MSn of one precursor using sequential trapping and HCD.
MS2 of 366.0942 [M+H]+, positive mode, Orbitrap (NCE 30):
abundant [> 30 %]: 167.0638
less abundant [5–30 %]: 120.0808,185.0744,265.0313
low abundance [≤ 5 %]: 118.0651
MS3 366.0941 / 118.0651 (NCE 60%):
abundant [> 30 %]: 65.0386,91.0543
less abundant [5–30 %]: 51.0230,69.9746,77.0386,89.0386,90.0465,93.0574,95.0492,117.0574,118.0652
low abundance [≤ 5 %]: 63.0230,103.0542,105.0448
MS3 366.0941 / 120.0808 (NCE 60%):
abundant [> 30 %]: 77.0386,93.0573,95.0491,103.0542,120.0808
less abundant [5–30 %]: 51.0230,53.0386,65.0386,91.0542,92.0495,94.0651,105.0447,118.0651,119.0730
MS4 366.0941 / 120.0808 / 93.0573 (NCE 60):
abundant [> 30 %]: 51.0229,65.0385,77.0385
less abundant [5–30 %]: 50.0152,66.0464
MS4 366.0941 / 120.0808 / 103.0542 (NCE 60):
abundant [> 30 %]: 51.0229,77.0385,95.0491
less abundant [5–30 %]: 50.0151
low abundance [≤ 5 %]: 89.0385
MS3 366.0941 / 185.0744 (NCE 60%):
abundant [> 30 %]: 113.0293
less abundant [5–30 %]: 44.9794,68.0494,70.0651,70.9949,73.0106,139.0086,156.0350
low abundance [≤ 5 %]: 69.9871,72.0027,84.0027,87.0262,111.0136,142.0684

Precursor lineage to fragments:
C16H20N3O3S2+, minus C8H12N2O3S2 gives C8H8N+
C16H20N3O3S2+, minus C8H10N2O3S2 gives C8H10N+, minus C2H3 gives C6H7N+
C16H20N3O3S2+, minus C8H10N2O3S2 gives C8H10N+, minus H3N gives C8H7+
C16H20N3O3S2+, minus C8H7NO2S gives C8H13N2OS+
formula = C16H19N3O3S2
smiles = CCCc1nc(C)c(C(=O)NS(=O)(=O)N2CCc3ccccc32)s1
